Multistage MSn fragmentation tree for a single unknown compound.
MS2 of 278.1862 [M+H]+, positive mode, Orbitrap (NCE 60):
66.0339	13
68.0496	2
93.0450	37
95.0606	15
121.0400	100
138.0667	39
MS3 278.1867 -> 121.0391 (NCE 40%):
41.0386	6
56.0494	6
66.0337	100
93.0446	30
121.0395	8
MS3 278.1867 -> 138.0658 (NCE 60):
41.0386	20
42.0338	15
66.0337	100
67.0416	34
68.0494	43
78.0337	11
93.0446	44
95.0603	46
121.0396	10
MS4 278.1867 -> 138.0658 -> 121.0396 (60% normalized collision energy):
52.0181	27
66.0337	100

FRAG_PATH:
C15H24N3O2+ -(C9H19NO)-> C6H5N2O+
C15H24N3O2+ -(C9H16O)-> C6H8N3O+ -(H3N)-> C6H5N2O+
{"formula": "C15H23N3O2", "smiles": "C1CCCCC(CO)(NC(=O)c2ccnnc2C)CC1"}
